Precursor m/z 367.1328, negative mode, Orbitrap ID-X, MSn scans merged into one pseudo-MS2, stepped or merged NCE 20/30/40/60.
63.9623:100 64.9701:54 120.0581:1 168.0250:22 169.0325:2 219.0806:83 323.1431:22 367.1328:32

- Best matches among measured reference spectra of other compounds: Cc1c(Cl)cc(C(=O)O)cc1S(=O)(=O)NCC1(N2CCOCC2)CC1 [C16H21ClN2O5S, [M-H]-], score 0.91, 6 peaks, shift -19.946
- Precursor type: [M-H]-
- Which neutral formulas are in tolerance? C15H26F2N2O2S2 (-0.8 ppm), C17H24N2O5S (-1.4 ppm), C21H16N6O (+4.1 ppm), C8H24ClF2N8O2P (-4.3 ppm), C10H21F5N6OS (-4.6 ppm); 48 CHNOPSFCl formulas within 5 ppm
- Proposed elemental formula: C17H24N2O5S
- Precursor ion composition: C17H23N2O5S-
- Detected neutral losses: CO2 (carbon dioxide) to 323.1431
- Note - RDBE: 7
- Deduced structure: O1CCN(C)C2CN(S(=O)(=O)c3cc(C)c(C)c(C(=O)O)c3)CCC12
